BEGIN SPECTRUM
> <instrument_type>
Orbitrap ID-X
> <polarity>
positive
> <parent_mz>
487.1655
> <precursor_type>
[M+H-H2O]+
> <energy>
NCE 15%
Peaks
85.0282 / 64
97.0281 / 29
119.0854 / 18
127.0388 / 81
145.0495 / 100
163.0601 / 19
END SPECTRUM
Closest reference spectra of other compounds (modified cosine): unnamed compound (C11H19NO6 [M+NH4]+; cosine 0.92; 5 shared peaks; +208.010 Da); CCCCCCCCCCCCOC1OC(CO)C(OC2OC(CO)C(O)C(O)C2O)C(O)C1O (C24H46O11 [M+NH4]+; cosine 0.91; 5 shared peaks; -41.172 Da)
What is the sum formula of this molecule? C18H32O16
So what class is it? Carbohydrates and carbohydrate conjugates
SMILES: OCC1OC(OC2C(O)C(CO)OC2(CO)OC2OC(CO)C(O)C(O)C2O)C(O)C(O)C1O
Library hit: Melezitose
